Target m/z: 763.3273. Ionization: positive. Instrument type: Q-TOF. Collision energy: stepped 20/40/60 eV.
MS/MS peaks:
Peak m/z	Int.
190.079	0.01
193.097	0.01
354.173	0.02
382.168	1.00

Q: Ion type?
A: [2M+H]+
Q: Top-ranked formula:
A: C20H20FN5O2
Q: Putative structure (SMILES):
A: O=C(c1onc2c1CCCC2)N1CCn2c(Cc3ccccc3F)nnc2C1
